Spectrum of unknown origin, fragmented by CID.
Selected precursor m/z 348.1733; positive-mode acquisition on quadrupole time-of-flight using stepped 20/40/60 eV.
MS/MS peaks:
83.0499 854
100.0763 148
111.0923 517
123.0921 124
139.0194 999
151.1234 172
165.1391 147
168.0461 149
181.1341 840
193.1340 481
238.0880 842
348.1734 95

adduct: [M+H]+
fragments: 238.0880 C12H13FNO3+, 193.1340 C11H17N2O+, 139.0194 C7H4FO2+, 111.0923 C6H11N2+, 83.0499 C5H7O+
formula: C18H22FN3O3
rdbe: 9
smiles: Cc1nn(C)c(C)c1C1OCCC1CNC(=O)c1ccc(F)cc1O
